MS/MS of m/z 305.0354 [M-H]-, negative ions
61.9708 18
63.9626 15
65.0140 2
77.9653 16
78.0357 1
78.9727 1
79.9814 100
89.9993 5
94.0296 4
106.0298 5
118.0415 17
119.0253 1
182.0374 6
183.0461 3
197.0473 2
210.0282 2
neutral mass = 306.0423
formula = C12H10N4O4S
precursor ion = C12H9N4O4S-
fragments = 182.0374 C10H4N3O-, 118.0415 C6H4N3-, 79.9814 H2NO2S-, 77.9653 NO2S-, 63.9626 O2S-, 61.9708 NOS-
smiles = Cc1oc(-c2nc(-c3ccncc3)no2)cc1S(N)(=O)=O
instrument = Bruker timsTOF Pro 2
collision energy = 60 eV
ccs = 173.4
